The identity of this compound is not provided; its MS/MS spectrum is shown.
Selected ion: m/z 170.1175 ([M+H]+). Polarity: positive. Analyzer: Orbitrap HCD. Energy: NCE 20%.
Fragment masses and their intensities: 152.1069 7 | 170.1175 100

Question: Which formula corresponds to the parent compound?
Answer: C9H15NO2
Question: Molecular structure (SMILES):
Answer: O=C(O)C1C2CCCC1CNC2
